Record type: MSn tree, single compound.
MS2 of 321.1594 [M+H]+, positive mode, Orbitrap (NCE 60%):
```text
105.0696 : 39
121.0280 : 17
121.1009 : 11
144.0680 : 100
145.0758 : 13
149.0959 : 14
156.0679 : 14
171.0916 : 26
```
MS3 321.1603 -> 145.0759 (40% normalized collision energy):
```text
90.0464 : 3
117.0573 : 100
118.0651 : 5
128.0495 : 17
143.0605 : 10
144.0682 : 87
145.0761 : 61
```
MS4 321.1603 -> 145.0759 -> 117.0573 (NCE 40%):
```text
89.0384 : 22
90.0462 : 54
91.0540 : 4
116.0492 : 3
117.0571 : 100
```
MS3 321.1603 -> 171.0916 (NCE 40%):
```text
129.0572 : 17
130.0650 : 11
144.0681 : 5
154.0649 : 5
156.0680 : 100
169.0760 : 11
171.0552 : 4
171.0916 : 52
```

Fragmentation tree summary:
C20H21N2O2+ -(C11H12O2)-> C9H9N2+ -(CH2N)-> C8H7N+
C20H21N2O2+ -(C9H10O2)-> C11H11N2+
Question: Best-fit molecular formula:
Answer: C20H20N2O2
Question: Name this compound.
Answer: 2-(2,4-dimethylphenoxy)-N-(8-quinolinyl)propanamide
Question: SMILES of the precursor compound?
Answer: Cc1ccc(OC(C)C(=O)Nc2cccc3cccnc23)c(C)c1
